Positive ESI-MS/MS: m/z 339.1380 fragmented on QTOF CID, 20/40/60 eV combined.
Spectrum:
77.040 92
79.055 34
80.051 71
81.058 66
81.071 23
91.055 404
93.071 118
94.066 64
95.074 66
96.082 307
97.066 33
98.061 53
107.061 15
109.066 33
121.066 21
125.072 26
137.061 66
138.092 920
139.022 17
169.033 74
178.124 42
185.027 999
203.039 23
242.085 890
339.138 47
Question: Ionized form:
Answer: [M+H]+
Question: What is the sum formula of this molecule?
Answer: C16H22N2O4S
Question: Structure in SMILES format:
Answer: CCC(NS(=O)(=O)c1cc(C)ccc1OC)c1c(C)noc1C
Question: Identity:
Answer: N-[1-(3,5-dimethyl-1,2-oxazol-4-yl)propyl]-2-methoxy-5-methylbenzene-1-sulfonamide
